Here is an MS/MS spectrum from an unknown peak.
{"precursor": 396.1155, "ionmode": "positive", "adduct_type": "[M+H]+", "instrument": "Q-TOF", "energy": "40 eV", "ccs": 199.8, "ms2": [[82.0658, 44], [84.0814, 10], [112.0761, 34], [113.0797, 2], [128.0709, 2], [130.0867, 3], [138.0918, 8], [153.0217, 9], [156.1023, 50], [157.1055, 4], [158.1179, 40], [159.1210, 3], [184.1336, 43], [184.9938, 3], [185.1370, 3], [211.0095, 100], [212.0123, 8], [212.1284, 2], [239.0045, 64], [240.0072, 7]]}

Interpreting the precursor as [M+H]+ gives M = 396.1155 - 1.0073, i.e. 395.1082 Da.
164 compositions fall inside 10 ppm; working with C18H22ClN3O3S (+3.0 ppm; RDBE 9).
Major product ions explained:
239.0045 C10H8ClN2OS+, loss of C8H15NO2
211.0095 C9H8ClN2S+, loss of C9H15NO3
184.1336 C10H18NO2+, loss of C8H5ClN2OS
158.1179 C8H16NO2+, loss of C10H7ClN2OS
156.1023 C8H14NO2+, loss of C10H9ClN2OS
153.0217 C7H6ClN2+, loss of C11H17NO3S
112.0761 C6H10NO+, loss of C12H13ClN2O2S
84.0814 C5H10N+, loss of C13H13ClN2O3S; tetrahydropyridinium (piperidine type)
82.0658 C5H8N+, loss of C13H15ClN2O3S
Product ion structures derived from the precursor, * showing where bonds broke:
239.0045 *C(=O)C(C)Sc1nc2ccc(Cl)cc2[nH]1
211.0095 *C(C)Sc1nc2ccc(Cl)cc2[nH]1
158.1179 *N1CCC(C(=O)OCC)CC1
156.1023 *N1CCC(C(=O)OCC)CC1
Correct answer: CCOC(=O)C1CCN(C(=O)C(C)Sc2nc3ccc(Cl)cc3[nH]2)CC1 with formula C18H22ClN3O3S
